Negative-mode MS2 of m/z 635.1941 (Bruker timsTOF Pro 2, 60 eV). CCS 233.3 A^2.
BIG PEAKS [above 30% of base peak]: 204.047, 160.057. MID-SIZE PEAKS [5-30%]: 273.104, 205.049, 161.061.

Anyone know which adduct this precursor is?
[2M-H]-
Chemical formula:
C16H15FN2O4
What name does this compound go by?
4-(7-fluoro-2-methylquinoline-3-carbonyl)morpholine-3-carboxylic acid
What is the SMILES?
Cc1nc2cc(F)ccc2cc1C(=O)N1CCOCC1C(=O)O
